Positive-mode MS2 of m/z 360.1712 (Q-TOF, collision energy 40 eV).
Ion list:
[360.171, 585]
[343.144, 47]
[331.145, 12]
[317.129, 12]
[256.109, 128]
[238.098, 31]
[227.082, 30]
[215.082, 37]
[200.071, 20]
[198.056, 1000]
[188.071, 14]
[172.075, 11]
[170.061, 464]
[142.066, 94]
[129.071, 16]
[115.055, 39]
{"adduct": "[M+H]+", "formula": "C22H21N3O2", "smiles": "NC1CN(C(=O)c2cccc(Oc3ccncc3)c2)CC1c1ccccc1"}
